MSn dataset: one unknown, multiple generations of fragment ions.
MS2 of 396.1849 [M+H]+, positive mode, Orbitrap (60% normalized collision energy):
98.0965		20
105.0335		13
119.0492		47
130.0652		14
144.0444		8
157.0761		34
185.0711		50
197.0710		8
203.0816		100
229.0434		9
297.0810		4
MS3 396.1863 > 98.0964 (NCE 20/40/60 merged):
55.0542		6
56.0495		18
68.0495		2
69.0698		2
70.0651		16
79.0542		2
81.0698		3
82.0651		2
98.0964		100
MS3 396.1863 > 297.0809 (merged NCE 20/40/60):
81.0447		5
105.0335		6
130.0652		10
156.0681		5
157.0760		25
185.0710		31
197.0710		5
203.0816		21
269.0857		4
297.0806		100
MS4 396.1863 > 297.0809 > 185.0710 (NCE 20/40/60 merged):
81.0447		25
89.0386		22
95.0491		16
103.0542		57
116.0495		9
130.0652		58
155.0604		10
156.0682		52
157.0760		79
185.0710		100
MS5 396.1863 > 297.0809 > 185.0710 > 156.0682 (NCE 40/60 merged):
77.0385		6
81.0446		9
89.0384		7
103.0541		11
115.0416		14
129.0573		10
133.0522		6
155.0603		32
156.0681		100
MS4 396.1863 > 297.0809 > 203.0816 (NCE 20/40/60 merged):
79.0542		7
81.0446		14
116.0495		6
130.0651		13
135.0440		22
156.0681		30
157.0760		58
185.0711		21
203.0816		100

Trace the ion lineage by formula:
C21H26N5OS+ -(C15H14N4OS)-> C6H12N+
C21H26N5OS+ -(C6H13N)-> C15H13N4OS+ -(C4H4N2S)-> C11H9N2O+ -(CHO)-> C10H8N2+
Question: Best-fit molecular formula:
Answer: C21H25N5OS
Question: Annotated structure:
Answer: CC1CCCN(Cc2csc(NC(=O)c3cccc(Cn4ccnc4)c3)n2)C1
